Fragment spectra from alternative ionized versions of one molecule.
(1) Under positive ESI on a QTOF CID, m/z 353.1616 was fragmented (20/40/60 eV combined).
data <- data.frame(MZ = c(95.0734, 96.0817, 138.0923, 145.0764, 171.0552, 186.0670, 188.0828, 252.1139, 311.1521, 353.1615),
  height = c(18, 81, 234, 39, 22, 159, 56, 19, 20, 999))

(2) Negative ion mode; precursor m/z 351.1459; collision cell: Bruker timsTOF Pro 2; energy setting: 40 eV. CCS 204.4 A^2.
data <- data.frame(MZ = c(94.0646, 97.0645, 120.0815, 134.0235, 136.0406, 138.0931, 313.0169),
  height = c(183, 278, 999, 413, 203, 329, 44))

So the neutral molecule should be 352.1543 from 353.1616 as [M+H]+; 352.1532 from 351.1459 as [M-H]-.
formula: C19H20N4O3
fragments: from the [M-H]- precursor, 138.0931 C8H12NO-; 136.0406 C7H6NO2-; 134.0235 C7H4NO2-; 120.0815 C8H10N-; 94.0646 C6H8N-
smiles: CCC(C(=O)Nc1ccc(Oc2ncccn2)cc1)c1c(C)noc1C
